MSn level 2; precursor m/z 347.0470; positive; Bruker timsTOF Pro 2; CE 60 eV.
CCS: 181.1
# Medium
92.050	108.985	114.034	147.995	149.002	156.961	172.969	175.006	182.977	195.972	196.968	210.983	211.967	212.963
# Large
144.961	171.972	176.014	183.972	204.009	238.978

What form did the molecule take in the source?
[M+H]+
Mass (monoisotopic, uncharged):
346.0388
Give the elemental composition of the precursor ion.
C16H13Cl2N4O+
Interpret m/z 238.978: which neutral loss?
C6H8N2
Elemental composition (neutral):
C16H12Cl2N4O
RDBE:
12
Exam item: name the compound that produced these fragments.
1-(2,4-dichlorophenyl)-N-(3-methylpyridin-2-yl)-1H-pyrazole-4-carboxamide
Please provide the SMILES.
Cc1cccnc1NC(=O)c1cnn(-c2ccc(Cl)cc2Cl)c1
